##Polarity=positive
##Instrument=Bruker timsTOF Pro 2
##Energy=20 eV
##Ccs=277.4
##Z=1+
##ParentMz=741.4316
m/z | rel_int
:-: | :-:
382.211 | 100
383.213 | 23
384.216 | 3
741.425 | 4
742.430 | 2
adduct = [2M+Na]+
formula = C20H29N3O3
fragments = 382.211 C20H29N3NaO3+
